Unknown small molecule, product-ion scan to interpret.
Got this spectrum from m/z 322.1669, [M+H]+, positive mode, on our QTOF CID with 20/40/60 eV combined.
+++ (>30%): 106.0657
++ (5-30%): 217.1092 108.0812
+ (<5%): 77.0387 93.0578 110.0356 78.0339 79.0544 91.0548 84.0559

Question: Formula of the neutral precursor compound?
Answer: C18H19N5O
Question: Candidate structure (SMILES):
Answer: Cc1ccc(NC(=O)Nc2ccn(CCc3ccncc3)n2)cc1
